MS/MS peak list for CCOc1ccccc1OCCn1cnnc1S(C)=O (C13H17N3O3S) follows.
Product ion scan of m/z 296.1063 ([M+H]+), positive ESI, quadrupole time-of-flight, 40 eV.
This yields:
> 30 %: 149.0599 [C9H9O2+] / 137.0596 [C8H9O2+] / 136.0522 / 121.0287 [C7H5O2+] / 116.9994 / 109.0286 [C6H5O2+] / 91.0551 [C7H7+]
5–30 %: 145.0305 / 144.0228 [C4H6N3OS+] / 128.0281 [C4H6N3S+] / 118.0072 [C2H4N3OS+] / 109.0646 [C7H9O+] / 93.0336 [C6H5O+] / 86.0348 / 83.0475 [C5H7O+] / 77.0385 [C6H5+]
Collision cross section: 159.0
